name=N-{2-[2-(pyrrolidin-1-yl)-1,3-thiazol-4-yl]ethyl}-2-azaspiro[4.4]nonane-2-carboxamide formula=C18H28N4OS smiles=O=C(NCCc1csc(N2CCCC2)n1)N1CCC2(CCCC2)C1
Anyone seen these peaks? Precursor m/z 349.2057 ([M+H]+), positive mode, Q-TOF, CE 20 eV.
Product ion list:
126.1286 7
181.0802 43
183.0764 2
224.0858 100
226.0828 5
349.2061 58
CCS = 189.2
